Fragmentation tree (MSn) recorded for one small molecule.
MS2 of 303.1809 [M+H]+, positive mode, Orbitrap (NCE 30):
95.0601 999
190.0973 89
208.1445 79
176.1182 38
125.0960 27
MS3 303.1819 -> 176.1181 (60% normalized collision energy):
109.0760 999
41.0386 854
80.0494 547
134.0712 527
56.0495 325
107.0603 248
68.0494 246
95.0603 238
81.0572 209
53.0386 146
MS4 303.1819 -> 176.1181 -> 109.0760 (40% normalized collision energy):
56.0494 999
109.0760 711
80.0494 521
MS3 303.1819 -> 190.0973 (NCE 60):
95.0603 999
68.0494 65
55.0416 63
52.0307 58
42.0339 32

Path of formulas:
C16H23N4O2+ -(C6H9NO2)-> C10H14N3+ -(C4H5N)-> C6H9N2+
C16H23N4O2+ -(C6H11NO)-> C10H12N3O+
What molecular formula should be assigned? C16H22N4O2
Canonical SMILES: COC1CC(COc2cccnc2)N(Cc2ccnn2C)C1
